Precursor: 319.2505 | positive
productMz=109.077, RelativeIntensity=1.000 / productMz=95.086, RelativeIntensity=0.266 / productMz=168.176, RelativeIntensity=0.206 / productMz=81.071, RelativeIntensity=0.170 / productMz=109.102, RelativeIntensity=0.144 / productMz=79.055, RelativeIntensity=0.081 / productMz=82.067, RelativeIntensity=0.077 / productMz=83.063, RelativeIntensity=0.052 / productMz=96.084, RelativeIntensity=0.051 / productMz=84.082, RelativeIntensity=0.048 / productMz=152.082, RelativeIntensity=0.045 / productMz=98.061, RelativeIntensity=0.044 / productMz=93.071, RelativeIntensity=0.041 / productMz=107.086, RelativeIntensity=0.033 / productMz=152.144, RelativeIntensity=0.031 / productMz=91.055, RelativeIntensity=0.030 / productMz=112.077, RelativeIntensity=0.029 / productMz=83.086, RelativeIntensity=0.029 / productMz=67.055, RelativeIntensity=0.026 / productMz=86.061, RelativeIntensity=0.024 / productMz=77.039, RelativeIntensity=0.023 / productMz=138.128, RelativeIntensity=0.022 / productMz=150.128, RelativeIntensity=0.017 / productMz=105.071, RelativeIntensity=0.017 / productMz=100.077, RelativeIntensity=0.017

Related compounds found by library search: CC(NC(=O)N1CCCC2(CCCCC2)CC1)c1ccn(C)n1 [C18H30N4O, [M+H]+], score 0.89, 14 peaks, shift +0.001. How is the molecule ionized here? [M+H]+. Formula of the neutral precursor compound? C18H30N4O. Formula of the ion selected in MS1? C18H31N4O+. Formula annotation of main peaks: 168.176 C11H22N+, 109.102 C8H13+, 109.077 C6H9N2+, 95.086 C7H11+, 81.071 C6H9+. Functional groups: urea, pyrazole. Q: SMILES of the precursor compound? Cn1ccc(CCNC(=O)N2CCCC3(CCCCC3)CC2)n1. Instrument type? Bruker timsTOF Pro 2. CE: 60 eV.
